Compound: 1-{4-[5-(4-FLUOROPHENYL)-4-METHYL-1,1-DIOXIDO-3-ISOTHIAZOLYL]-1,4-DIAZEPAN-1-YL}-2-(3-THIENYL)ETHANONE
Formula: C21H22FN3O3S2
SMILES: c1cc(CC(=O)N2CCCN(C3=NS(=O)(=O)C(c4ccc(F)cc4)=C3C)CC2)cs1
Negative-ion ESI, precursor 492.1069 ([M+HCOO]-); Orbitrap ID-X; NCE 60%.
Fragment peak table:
44.998 : 100; 322.103 : 29 C15H17FN3O2S-; 258.141 : 22 C15H17FN3-; 184.056 : 8; 146.041 : 8; 265.044 : 7; 98.072 : 7; 187.067 : 7 C11H8FN2-; 229.114 : 5 C14H14FN2-; 238.034 : 5 C11H9FNO2S-; 79.981 : 5; 214.091 : 4; 41.998 : 3 CNO-; 201.082 : 3 C12H10FN2-; 63.962 : 3 O2S-; 175.067 : 3
